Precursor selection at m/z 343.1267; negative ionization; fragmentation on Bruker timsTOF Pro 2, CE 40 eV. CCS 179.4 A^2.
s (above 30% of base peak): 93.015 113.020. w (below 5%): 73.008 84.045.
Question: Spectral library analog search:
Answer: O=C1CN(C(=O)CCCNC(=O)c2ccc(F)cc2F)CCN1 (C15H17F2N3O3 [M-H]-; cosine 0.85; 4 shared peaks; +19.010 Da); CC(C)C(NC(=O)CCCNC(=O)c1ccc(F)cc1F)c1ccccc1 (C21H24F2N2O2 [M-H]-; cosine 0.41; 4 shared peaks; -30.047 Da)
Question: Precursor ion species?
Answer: [M-H]-
Question: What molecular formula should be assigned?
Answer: C19H18F2N2O2
Question: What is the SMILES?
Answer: C(c1ccccc1CNC(=O)c1cccc(F)c1F)N1CCCC1=O
Question: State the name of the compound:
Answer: 2,3-difluoro-N-({2-[(2-oxopyrrolidin-1-yl)methyl]phenyl}methyl)benzamide
